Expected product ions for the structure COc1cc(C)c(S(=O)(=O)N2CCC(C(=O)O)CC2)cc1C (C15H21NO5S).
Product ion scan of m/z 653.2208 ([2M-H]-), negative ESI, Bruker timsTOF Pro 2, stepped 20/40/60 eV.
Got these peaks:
major [>30%]: 326.107 [C15H20NO5S-]. moderate [5-30%]: 282.117 [C14H20NO3S-]; 199.043 [C9H11O3S-]. minor [<5%]: 212.038 [C9H10NO3S-]; 214.054 [C9H12NO3S-].
